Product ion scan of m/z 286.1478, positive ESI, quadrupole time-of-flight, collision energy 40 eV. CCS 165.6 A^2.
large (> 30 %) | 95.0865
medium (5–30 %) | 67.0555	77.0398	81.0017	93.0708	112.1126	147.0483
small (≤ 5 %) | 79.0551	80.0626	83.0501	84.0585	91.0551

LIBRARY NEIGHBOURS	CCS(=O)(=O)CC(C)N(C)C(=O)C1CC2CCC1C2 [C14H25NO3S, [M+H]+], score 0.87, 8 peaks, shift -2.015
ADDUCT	[M+H]+
CANDIDATE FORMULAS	C12H17F2N5O (+1.4 ppm), C14H23NO3S (+2.3 ppm), C11H21F2NO5 (+6.1 ppm), C13H26Cl2FN (-7.4 ppm); 17 CHNOPSFCl formulas within 10 ppm
FORMULA	C14H23NO3S
FRAGMENTS	95.0865 C7H11+; 93.0708 C7H9+; 67.0555 C5H7+
RDBE	4
GROUPS	amide; sulfone
SMILES	CS(=O)(=O)CC1(CC(=O)NC(C2CC2)C2CC2)CC1
